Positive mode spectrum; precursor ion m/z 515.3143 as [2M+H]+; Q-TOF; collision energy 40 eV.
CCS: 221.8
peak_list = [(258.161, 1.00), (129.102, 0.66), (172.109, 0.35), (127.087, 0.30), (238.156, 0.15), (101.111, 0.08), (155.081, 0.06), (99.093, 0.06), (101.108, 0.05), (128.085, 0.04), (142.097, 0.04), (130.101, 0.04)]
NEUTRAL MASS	257.1540
FORMULA	C12H20FN3O2
FRAGMENTS	258.161 C12H21FN3O2+, 172.109 C7H14N3O2+, 155.081 C7H11N2O2+, 142.097 C6H12N3O+, 129.102 C6H13N2O+, 127.087 C6H11N2O+, 101.108 C5H13N2+, 99.093 C5H11N2+
RDBE	4
SMILES	CCN1CCN(C(=O)NC2CC(C)(F)C2)CC1=O
